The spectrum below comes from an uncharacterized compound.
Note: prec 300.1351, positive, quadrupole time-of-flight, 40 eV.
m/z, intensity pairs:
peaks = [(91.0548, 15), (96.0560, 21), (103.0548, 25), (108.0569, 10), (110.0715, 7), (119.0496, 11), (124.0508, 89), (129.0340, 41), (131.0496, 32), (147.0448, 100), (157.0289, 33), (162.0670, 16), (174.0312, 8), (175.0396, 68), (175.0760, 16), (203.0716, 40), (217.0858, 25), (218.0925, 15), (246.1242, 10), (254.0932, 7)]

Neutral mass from [M+H]+: 300.1351 - 1.0073 = 299.1278 Da.
There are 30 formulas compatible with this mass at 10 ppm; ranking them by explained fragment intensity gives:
C9H17N9OS +0.5 ppm, 100%
C16H17N3O3 +2.8 ppm, 100%
C11H18ClN7O +5.6 ppm, 93%
C10H18N7O2P +6.2 ppm, 93%
Rather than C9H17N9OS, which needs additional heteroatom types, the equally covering C16H17N3O3 is selected (+2.8 ppm, RDBE 10).
Assign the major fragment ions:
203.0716 C12H11O3+, loss of C4H7N3
175.0396 C10H7O3+, loss of C6H11N3
157.0289 C10H5O2+, loss of C6H13N3O
147.0448 C9H7O2+, loss of C7H11N3O
131.0496 C9H7O+, loss of C7H11N3O2
129.0340 C9H5O+, loss of C7H13N3O2
124.0508 C5H6N3O+, loss of C11H12O2
Possible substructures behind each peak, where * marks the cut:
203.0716 *C(=O)C1=Cc2cccc(OCC)c2OC1
175.0396 *Oc1cccc2c1OCC(C(*)=O)=C2
157.0289 *C(=O)C1=Cc2cccc(*)c2OC1
147.0448 *Oc1cccc2c1OCC(*)=C2
The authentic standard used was 8-ethoxy-N-(1-methyl-1H-pyrazol-4-yl)-2H-chromene-3-carboxamide, C16H17N3O3, SMILES CCOc1cccc2c1OCC(C(=O)Nc1cnn(C)c1)=C2.
